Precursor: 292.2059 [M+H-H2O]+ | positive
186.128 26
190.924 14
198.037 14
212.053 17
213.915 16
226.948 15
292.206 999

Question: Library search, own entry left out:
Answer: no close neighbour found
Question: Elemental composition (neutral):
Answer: C21H27NO
Question: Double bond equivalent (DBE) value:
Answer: 9
Question: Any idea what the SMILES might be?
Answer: Cc1cc(C)cc(C(O)(c2cc(C)cc(C)c2)C2CCCN2)c1
Question: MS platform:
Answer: Orbitrap ID-X
Question: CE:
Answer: NCE 20%
